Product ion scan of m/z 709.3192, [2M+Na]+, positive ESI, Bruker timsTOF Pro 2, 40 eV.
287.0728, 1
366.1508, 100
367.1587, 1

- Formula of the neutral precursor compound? C17H21N5O3
